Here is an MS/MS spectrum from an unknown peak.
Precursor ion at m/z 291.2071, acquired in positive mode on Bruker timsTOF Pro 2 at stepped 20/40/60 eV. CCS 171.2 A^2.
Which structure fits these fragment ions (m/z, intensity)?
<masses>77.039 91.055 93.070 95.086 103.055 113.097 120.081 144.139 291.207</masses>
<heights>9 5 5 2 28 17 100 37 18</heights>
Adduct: [M+H]+
Formula: C17H26N2O2
Groups: amide; primary amine; benzene ring
Smiles: CN(CCC1CCOCC1)C(=O)C(N)Cc1ccccc1
